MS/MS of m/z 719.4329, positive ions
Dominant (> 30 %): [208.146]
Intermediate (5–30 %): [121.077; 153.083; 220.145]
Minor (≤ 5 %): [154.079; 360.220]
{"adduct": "[2M+H]+", "neutral_mass": "359.2121", "formula": "C19H26FN5O", "fragments": "220.145 C12H18N3O+", "groups": "lactam, secondary amine, pyridine, pyrazole, aryl fluoride", "smiles": "CCN1C(=O)CCC(CNC(C)c2cncc(F)c2)C1c1cnn(C)c1", "name": "(5R,6S)-1-ethyl-5-({[1-(5-fluoropyridin-3-yl)ethyl]amino}methyl)-6-(1-methyl-1H-pyrazol-4-yl)piperidin-2-one", "instrument": "Bruker timsTOF Pro 2", "collision_energy": "40 eV", "ccs": "272.9"}
